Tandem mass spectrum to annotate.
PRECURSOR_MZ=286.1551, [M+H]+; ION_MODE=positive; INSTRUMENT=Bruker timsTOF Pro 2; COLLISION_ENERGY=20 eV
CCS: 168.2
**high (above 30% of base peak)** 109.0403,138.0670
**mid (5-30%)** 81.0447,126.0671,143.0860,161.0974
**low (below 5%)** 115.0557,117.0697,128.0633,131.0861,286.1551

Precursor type [M+H]+; M(neutral) = 286.1551 - 1.0073 = 285.1478 Da.
With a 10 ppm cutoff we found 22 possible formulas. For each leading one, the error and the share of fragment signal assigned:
C16H19N3O2 +0.3 ppm, 100%
C13H20FN3O3 -3.7 ppm, 92%
C9H16FN9O +5.7 ppm, 100%
Fragment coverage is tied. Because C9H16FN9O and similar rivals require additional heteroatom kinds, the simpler C16H19N3O2 is chosen (+0.3 ppm; RDBE 9).
Key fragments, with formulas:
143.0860 C11H11+, loss of C5H9N3O2
138.0670 C6H8N3O+, loss of C10H12O
126.0671 C5H8N3O+, loss of C11H12O
109.0403 C5H5N2O+, loss of C11H15NO
81.0447 C4H5N2+, loss of C12H15NO2
Structural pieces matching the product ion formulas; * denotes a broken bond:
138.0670 *CNC(=O)Cc1ccn[nH]1
126.0671 *NC(=O)Cc1ccn[nH]1
109.0403 *C(=O)Cc1ccn[nH]1
81.0447 *Cc1ccn[nH]1
These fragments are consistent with N-{[(2R,3S)-2-phenyloxolan-3-yl]methyl}-2-(1H-pyrazol-5-yl)acetamide, C16H19N3O2 (O=C(Cc1ccn[nH]1)NCC1CCOC1c1ccccc1).
